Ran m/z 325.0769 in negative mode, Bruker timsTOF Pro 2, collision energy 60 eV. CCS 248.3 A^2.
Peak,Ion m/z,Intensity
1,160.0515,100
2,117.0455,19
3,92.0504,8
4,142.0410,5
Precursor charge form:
[M-H]-
Proposed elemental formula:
C16H14N4O2S
Product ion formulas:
117.0455 C7H5N2-, 92.0504 C6H6N-
Enter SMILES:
COc1cccc(-c2nsc(NC(=O)c3cccnc3C)n2)c1
Structure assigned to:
N-[3-(3-methoxyphenyl)-1,2,4-thiadiazol-5-yl]-2-methylpyridine-3-carboxamide
